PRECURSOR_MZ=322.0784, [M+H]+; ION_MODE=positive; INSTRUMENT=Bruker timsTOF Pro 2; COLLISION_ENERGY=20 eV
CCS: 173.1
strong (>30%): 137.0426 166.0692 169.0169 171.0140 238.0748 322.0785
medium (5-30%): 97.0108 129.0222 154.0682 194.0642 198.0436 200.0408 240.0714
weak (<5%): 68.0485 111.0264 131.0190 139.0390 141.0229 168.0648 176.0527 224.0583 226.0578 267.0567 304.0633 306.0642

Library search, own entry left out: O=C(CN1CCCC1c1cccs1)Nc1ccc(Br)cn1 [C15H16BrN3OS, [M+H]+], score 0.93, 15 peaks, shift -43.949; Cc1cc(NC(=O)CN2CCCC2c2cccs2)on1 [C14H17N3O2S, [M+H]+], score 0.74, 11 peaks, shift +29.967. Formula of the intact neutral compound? C15H16ClN3OS. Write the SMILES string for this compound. O=C(CN1CCCC1c1cccs1)Nc1ccc(Cl)cn1.
